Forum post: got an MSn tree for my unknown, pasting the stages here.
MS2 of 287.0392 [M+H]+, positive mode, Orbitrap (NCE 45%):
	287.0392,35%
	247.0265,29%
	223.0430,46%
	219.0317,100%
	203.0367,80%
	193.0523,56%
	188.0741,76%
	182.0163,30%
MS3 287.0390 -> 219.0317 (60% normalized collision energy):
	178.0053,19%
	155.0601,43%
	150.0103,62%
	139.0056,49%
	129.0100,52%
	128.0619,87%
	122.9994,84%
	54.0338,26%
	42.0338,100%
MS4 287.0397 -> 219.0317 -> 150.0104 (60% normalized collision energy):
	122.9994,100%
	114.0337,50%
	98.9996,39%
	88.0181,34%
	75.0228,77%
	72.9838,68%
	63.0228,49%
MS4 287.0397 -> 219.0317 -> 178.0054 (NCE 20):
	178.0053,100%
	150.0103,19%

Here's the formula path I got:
C12H10ClF2N2O2+ -(CH2F2O)-> C11H8ClN2O+ -(C2H3N)-> C9H5ClNO+
Question: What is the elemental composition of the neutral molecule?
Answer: C12H9ClF2N2O2
Question: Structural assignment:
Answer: Cc1nn(-c2cccc(Cl)c2)c(C(F)F)c1C(=O)O
